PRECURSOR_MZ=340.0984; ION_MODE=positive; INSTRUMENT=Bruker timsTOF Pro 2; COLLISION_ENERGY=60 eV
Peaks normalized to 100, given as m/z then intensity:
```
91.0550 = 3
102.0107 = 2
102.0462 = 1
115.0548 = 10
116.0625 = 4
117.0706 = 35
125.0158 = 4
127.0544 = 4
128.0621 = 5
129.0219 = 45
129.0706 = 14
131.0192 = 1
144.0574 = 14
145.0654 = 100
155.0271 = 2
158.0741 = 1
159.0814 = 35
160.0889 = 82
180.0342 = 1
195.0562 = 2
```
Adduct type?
[M+H]+
Anyone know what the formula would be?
C16H19Cl2N3O
Give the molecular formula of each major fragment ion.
159.0814 C11H11O+, 145.0654 C10H9O+, 129.0706 C10H9+, 129.0219 C5H6ClN2+, 117.0706 C9H9+
Identify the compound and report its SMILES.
COc1ccc2c(c1Cl)C(NCc1nn(C)cc1Cl)CCC2
